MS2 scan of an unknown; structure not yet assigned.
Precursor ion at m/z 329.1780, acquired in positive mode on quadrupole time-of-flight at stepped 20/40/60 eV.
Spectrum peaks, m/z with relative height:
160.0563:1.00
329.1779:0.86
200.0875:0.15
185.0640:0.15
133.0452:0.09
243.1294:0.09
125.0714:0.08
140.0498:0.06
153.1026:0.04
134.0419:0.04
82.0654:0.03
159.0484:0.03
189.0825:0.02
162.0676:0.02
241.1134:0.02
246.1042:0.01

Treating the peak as [M+H]+ leaves a neutral of 329.1780 - 1.0073 = 328.1707 Da.
Candidates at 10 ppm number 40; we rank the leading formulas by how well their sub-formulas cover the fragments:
C18H21FN4O +2.4 ppm, 96%
C8H19F3N10O +3.6 ppm, 89%
C11H18F2N10 +7.1 ppm, 86%
Best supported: C18H21FN4O, mass error +2.4 ppm, RDBE 10.
What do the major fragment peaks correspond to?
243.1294 C15H16FN2+, loss of C3H6N2O
200.0875 C13H11FN+, loss of C5H11N3O
185.0640 C12H8FN+, loss of C6H14N3O
160.0563 C10H7FN+, loss of C8H15N3O
153.1026 C8H13N2O+, loss of C10H9FN2
140.0498 C10H6N+, loss of C8H16FN3O
125.0714 C6H9N2O+, loss of C12H13FN2
82.0654 C5H8N+, loss of C13H14FN3O
Fragment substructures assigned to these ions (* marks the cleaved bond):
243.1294 *C1CCN(Cc2cc(F)cc3cccnc23)CC1
160.0563 *Cc1cc(F)cc2cccnc12
153.1026 *CCC(CC*)N1CCNC1=O
140.0498 *Cc1cc(*)cc2cccnc12
Compound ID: 1-{1-[(6-fluoroquinolin-8-yl)methyl]piperidin-4-yl}imidazolidin-2-one; molecular formula C18H21FN4O; SMILES O=C1NCCN1C1CCN(Cc2cc(F)cc3cccnc23)CC1
